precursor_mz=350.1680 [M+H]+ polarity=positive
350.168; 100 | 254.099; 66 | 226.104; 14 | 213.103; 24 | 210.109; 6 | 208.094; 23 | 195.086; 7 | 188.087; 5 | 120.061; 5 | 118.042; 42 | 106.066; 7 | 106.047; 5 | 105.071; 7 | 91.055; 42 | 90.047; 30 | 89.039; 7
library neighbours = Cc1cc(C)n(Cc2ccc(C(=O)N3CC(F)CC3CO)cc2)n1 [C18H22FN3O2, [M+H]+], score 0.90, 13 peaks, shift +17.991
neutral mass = 349.1602
candidate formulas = C13H19N9O3 (-1.0 ppm), C18H21F2N3O2 (+1.5 ppm), C11H24N7O4P (-5.8 ppm), C11H18F3N9O (+6.0 ppm), C13H27F3NO4P (-6.5 ppm); 53 CHNOPSFCl formulas within 10 ppm
formula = C18H21F2N3O2
fragments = 254.099 C13H14F2NO2+; 226.104 C12H14F2NO+; 213.103 C13H13N2O+; 208.094 C12H12F2N+; 91.055 C4H8FO+
rdbe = 9
smiles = c1(C(=O)N2CC(F)(F)CC2CO)ccc(Cn2nc(C)cc2C)cc1
instrument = Bruker timsTOF Pro 2
collision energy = 20/40/60 eV combined
ccs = 188.8
